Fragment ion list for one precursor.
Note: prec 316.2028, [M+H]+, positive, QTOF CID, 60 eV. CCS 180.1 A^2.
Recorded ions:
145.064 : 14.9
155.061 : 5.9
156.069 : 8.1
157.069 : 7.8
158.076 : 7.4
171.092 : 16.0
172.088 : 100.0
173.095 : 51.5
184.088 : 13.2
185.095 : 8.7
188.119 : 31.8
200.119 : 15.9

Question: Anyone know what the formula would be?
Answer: C18H25N3O2
Question: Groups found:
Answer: alcohol; aniline nitrogen; benzene ring; pyrimidine
Question: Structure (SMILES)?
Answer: CC(C)c1ccc2ncnc(NCC3(CO)CCOCC3)c2c1
